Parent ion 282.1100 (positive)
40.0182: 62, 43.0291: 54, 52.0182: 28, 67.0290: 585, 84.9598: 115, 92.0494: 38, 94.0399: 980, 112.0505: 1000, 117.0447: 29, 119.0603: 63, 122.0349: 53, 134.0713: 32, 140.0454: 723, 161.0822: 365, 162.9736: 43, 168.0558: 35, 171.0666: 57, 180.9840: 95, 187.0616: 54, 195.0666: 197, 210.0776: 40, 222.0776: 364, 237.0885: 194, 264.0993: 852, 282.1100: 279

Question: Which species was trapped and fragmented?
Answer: [M+H]+
Question: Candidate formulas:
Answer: C15H14F3NO (-0.1 ppm), C13H11N7O (+0.8 ppm), C11H20ClNO5 (-1.0 ppm), C10H12FN7O2 (-3.3 ppm), C12H21ClFNOS (+3.9 ppm); 14 CHNOPSFCl formulas within 5 ppm
Question: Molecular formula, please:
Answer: C13H11N7O
Question: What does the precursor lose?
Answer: H2O (water) to 264.0993
Question: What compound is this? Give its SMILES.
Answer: Nc1nccnc1C(=O)Nc1ccccc1-c1ncn[nH]1
Question: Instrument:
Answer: Orbitrap ID-X, MSn scans merged into one pseudo-MS2
Question: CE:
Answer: stepped or merged NCE 20/30/40/60
